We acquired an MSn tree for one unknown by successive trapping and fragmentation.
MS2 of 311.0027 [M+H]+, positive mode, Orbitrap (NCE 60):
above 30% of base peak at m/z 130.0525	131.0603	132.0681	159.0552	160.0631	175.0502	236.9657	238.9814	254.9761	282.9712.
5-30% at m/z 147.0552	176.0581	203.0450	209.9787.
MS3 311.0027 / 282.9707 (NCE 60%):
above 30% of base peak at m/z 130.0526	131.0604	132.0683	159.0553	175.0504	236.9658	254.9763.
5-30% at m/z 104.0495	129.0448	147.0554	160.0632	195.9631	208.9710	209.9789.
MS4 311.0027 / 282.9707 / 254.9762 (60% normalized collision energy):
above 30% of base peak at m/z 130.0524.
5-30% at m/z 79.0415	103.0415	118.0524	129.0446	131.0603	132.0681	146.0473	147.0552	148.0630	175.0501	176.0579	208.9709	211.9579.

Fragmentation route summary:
C12H12BrN2O3+, minus C2H4 gives C10H8BrN2O3+, minus CO gives C9H8BrN2O2+
Which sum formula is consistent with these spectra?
C12H11BrN2O3
Any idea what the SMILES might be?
CCOC(=O)c1cnc2ccc(OC)nc2c1Br
Proposed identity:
Ethyl 4-bromo-6-methoxy-1,5-naphthyridine-3-carboxylate
